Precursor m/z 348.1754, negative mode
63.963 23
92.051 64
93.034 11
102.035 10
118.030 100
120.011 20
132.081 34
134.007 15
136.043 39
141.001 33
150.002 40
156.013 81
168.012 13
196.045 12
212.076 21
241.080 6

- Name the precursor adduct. [M-H]-
- exact_mass_neutral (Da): 349.1824
- Candidate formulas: C18H27N3O2S (+0.8 ppm), C15H25F6NO (-3.9 ppm), C10H23F4N7O2 (-6.5 ppm); 38 CHNOPSFCl formulas within 10 ppm
- Write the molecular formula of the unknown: C18H27N3O2S
- What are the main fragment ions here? 156.013 C6H6NO2S-; 150.002 C7H4NOS-; 92.051 C6H6N-
- Identify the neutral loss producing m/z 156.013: C12H20N2
- What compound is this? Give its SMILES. N(C(C)(C)C)S(=O)(=O)c1ccccc1CNC1CCCC(C#N)C1
- Which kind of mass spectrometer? Bruker timsTOF Pro 2
- Which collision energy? 60 eV
- Collision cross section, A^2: 183.1
